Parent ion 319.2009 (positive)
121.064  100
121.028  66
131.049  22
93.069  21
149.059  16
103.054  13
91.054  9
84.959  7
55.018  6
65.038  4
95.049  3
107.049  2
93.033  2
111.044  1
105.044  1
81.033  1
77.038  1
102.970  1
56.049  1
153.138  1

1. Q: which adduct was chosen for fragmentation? [M+H]+
2. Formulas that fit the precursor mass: C13H27ClN6O (+0.4 ppm), C12H27N6O2P (+1.0 ppm), C8H24F2N8O3 (-1.0 ppm), C16H28F2N2S (-1.6 ppm), C18H26N2O3 (-2.3 ppm); 9 CHNOPSFCl formulas within 5 ppm
3. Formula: C18H26N2O3
4. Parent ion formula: C18H27N2O3+
5. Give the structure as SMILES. CCOc1ccccc1C(=O)N1CCN(CC(O)C2CC2)CC1
6. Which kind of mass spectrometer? Orbitrap ID-X
7. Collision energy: NCE 60%
